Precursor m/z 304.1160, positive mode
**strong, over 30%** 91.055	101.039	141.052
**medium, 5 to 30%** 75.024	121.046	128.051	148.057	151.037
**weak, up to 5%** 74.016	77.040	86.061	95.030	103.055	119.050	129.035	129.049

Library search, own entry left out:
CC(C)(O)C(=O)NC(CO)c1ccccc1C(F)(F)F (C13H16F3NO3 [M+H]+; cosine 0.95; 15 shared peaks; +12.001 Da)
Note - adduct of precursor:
[M+H]+
Formulas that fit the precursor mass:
C10H22ClNO7 (+0.8 ppm), C14H16F3NO3 (+1.6 ppm), C9H20ClF2N5S (-2.9 ppm), C17H15F2NO2 (+5.4 ppm); 43 CHNOPSFCl formulas within 10 ppm
Empirical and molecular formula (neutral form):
C14H16F3NO3
MS2 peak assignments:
129.049 C7H7F2+
Report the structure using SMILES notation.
C(=O)(NC(CO)c1ccccc1C(F)(F)F)C1(C)COC1
MS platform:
Bruker timsTOF Pro 2
CE:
60 eV
Collision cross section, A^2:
161.9
